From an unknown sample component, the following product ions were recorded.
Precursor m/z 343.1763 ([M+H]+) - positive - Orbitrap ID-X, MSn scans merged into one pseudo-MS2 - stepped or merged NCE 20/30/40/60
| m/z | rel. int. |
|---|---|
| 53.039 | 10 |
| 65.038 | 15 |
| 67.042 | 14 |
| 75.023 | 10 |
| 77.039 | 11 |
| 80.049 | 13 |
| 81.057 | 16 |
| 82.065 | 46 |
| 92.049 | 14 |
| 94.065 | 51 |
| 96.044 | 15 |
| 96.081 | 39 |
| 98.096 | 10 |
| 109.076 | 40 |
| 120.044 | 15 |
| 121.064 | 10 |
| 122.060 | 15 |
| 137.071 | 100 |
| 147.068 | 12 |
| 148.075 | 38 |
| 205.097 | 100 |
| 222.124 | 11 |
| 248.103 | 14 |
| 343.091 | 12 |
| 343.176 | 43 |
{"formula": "C18H22N4O3", "smiles": "CCC(=NNC(=O)Cc1cccn1C)c1ccc(OCC(N)=O)cc1", "name": "2-(4-{N-[(1-methyl-1H-pyrrol-2-yl)acetyl]propanehydrazonoyl}phenoxy)acetamide"}
